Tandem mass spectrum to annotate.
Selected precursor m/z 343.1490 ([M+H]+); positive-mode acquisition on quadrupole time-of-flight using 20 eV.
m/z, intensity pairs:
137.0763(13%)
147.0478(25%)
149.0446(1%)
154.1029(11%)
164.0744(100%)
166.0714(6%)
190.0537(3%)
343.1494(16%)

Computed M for [M+H]+: 343.1490 - 1.0073 = 342.1417
Of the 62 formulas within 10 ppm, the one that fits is C16H23FN2O3S (+1.1 ppm, RDBE 6).
Annotated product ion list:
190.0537 C7H12NO3S+, loss of C9H12FN
164.0744 C6H14NO2S+, loss of C10H10FNO
154.1029 C9H13FN+, loss of C7H11NO3S
147.0478 C6H11O2S+, loss of C10H13FN2O
137.0763 C9H10F+, loss of C7H14N2O3S
Pretty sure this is Cc1cc(F)ccc1CCNC(=O)NCC1CCS(=O)(=O)CC1 - formula checks out as C16H23FN2O3S.
Caveat: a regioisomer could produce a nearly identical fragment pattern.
